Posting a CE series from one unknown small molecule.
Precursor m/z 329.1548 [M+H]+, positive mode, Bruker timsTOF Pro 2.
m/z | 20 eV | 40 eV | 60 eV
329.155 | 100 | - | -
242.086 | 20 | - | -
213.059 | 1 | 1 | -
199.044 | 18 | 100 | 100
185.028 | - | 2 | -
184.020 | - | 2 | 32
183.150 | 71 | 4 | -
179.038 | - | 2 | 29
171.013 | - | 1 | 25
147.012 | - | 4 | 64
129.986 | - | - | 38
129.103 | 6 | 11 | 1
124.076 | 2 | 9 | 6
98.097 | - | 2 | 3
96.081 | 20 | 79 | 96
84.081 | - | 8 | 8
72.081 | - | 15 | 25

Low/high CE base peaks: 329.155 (C15H23ClFN4O+) / 199.044 (C9H9ClFN2+).
{"fragments": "242.086 C11H14ClFN3+, 199.044 C9H9ClFN2+, 183.150 C10H19N2O+, 171.013 C7H5ClFN2+, 147.012 C5H5ClFN2+, 129.986 C5H2ClFN+, 129.103 C6H13N2O+, 96.081 C6H10N+", "formula": "C15H22ClFN4O", "smiles": "CCCNC(=O)CN1CCC(Nc2ncc(Cl)cc2F)CC1"}
